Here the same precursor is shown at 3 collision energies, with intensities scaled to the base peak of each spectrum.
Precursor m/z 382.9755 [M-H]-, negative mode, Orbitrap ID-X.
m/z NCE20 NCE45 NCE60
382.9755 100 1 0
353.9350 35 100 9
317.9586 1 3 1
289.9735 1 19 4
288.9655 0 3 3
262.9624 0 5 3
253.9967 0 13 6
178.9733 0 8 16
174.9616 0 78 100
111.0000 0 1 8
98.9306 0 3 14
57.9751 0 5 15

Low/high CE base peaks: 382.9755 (C15H12ClN2O2S3-) / 174.9616 (C6H4ClO2S-).
1. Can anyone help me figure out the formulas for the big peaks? 353.9350 C13H7ClN2O2S3-, 174.9616 C6H4ClO2S-
2. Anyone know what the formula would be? C15H13ClN2O2S3
3. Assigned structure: CCSc1nc2ccc(NS(=O)(=O)c3ccccc3Cl)cc2s1
4. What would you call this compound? 2-CHLORO-N-[2-(ETHYLSULFANYL)-1,3-BENZOTHIAZOL-6-YL]BENZENE-1-SULFONAMIDE
